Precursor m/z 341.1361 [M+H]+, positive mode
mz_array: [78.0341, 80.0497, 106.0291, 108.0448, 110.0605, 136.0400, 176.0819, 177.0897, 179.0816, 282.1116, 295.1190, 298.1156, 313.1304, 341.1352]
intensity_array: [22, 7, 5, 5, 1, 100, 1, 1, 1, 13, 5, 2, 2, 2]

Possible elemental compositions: C16H16N6O3 (+1.3 ppm), C12H21FN2O8 (+1.9 ppm), C11H17ClN10O (+3.8 ppm); 67 CHNOPSFCl formulas within 10 ppm. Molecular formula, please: C16H16N6O3. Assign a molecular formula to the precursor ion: C16H17N6O3+. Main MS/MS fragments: 136.0400 C7H6NO2+, 80.0497 C5H6N+, 78.0341 C5H4N+. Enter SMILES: COc1ccc(NC(=O)c2cccnc2OC)cc1-n1nnnc1C. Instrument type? Bruker timsTOF Pro 2. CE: stepped 20/40/60 eV. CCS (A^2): 187.0.
